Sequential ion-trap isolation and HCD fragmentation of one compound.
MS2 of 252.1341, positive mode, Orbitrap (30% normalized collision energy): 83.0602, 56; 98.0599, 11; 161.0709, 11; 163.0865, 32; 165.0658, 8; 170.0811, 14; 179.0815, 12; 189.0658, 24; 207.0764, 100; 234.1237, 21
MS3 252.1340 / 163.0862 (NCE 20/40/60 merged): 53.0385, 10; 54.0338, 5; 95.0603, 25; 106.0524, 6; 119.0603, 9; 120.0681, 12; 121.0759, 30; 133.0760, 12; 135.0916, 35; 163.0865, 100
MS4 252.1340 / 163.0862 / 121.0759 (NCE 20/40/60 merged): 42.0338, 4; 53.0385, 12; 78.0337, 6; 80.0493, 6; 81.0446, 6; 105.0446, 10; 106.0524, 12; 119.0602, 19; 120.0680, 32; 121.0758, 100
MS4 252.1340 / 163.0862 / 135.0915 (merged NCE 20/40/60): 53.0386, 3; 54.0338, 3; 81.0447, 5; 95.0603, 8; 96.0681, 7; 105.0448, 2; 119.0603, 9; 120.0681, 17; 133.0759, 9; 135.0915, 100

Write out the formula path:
C12H18N3O3+, minus C3H7NO2 gives C9H11N2O+, minus C2H2O gives C7H9N2+
C12H18N3O3+, minus C3H7NO2 gives C9H11N2O+, minus CO gives C8H11N2+
adduct	[M+H]+
formula	C12H17N3O3
smiles	CCN1C(=O)CCC(C(=O)O)C1c1nccn1C
